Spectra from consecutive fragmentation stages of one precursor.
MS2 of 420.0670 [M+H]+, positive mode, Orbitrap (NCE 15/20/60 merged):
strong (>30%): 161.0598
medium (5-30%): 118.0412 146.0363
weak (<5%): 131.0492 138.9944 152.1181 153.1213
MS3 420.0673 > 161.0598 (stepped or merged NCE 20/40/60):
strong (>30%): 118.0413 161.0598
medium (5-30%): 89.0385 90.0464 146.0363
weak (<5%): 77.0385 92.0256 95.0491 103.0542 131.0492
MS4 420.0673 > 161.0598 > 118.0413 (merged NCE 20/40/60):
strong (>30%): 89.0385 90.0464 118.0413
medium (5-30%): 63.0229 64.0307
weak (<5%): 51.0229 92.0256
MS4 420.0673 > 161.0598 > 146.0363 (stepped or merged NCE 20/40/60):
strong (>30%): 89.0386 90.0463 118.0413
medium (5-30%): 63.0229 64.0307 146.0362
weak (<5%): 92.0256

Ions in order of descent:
C20H19ClNO5S+ -(C10H10ClNO3S)-> C10H9O2+ -(C2H3O)-> C8H6O+
C20H19ClNO5S+ -(C10H10ClNO3S)-> C10H9O2+ -(CH3)-> C9H6O2+
formula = C20H18ClNO5S
smiles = COc1cccc2cc(CNC(=O)C3(S(=O)(=O)c4ccc(Cl)cc4)CC3)oc12
